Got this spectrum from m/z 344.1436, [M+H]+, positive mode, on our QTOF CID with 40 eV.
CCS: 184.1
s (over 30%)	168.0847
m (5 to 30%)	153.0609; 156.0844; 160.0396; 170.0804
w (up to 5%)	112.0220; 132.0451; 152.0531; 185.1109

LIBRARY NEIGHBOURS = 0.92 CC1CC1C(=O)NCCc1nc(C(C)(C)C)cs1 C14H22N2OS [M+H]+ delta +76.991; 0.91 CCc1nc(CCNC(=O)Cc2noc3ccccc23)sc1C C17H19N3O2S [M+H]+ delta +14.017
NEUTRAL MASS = 343.1354
FORMULA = C18H21N3O2S
SMILES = CC(C)(C)c1csc(CCNC(=O)Cc2noc3ccccc23)n1
NAME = 2-(1,2-benzoxazol-3-yl)-N-[2-(4-tert-butyl-1,3-thiazol-2-yl)ethyl]acetamide
